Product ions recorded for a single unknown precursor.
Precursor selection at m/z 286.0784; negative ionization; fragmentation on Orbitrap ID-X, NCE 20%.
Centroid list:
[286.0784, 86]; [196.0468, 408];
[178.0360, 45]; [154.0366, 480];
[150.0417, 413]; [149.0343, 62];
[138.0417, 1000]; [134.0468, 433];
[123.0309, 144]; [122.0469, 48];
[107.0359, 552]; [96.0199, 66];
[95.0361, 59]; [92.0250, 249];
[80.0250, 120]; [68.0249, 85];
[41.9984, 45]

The [M-H]- assignment implies a neutral mass of 286.0784 + 1.0073 = 287.0857 Da.
The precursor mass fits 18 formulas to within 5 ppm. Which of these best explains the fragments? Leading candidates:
C8H8F3N9 +0.7 ppm, 72%
C9H21NO5S2 -1.5 ppm, 62%
C10H14FN5O2S +1.6 ppm, 99%
C9H13N5O6 -3.2 ppm, 100%
C8H16F2N3O4P +3.6 ppm, 65%
Tie-break: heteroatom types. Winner C9H13N5O6 (-3.2 ppm, RDBE 6); runner-up C10H14FN5O2S needs more element kinds.
Main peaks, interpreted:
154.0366 C4H4N5O2-, loss of an anhydropentose (C5H8O4)
150.0417 C5H4N5O-, loss of C4H8O5
138.0417 C4H4N5O-, loss of C5H8O5
134.0468 C5H4N5-, loss of C4H8O6
107.0359 C4H3N4-, loss of C5H9NO6
Parts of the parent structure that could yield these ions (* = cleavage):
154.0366 *Nc1ncnc(N)c1[N+](=O)[O-]
138.0417 *Nc1ncnc(N)c1[N+](*)=O
107.0359 *Nc1ncnc(N)c1*
Which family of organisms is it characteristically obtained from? Tricholomataceae
Spectrum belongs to Clitocine (C9H13N5O6); structure given as Nc1ncnc(NC2OC(CO)C(O)C2O)c1[N+](=O)[O-].
